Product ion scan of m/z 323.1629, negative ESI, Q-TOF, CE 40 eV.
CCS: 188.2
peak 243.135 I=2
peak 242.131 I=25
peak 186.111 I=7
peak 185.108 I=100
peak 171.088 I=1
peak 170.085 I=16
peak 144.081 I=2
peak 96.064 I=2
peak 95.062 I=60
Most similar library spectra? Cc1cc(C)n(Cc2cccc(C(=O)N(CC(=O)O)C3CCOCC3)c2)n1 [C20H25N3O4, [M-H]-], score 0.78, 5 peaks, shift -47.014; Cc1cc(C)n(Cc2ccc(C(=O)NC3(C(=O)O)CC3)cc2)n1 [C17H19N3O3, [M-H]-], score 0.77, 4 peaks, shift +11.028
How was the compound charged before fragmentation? [M-H]-
Molecular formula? C17H20N6O
Resolved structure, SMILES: Cc1cc(C)n(Cc2ccc(C(=O)N(C)Cc3nnc[nH]3)cc2)n1
